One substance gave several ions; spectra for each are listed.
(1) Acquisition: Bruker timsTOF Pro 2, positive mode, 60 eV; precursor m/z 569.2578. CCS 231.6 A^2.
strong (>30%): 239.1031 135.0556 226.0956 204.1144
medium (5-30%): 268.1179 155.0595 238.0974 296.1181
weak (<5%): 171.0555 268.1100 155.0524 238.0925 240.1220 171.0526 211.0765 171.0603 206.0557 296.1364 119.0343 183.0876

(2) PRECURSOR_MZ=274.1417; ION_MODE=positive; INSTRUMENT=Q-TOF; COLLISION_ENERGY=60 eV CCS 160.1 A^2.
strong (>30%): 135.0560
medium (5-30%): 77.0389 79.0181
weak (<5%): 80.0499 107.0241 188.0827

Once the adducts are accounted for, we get 273.1343 from 569.2578 as [2M+Na]+; 273.1344 from 274.1417 as [M+H]+.
{"formula": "C12H15N7O", "fragments": "from the [2M+Na]+ precursor, 226.0956 C11H13N3NaO+, 204.1144 C11H14N3O+, 171.0555 C10H7N2O+, 171.0526 C8H8N2NaO+, 135.0556 C7H7N2O+", "smiles": "O=C(c1cc2n(n1)CCC2)N1CCCC1c1nnn[nH]1"}
